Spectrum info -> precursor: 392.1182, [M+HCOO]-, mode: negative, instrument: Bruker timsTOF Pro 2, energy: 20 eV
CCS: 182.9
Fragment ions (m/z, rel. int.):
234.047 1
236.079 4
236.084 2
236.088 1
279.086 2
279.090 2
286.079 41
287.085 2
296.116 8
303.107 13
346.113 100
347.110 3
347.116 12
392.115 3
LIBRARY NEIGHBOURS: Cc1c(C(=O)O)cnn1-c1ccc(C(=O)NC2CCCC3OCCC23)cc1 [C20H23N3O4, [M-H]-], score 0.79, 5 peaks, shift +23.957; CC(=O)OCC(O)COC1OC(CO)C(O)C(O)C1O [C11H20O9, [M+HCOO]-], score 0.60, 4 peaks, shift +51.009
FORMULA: C16H15F2N5O2
FRAGMENTS: 346.113 C16H14F2N5O2-, 303.107 C15H13F2N4O-, 286.079 C15H10F2N3O-
SMILES: c12ccc(OC(F)F)cc1c(N1CCC(NC(N)=O)C1)c(C#N)cn2
NAME: {1-[3-cyano-6-(difluoromethoxy)quinolin-4-yl]pyrrolidin-3-yl}urea
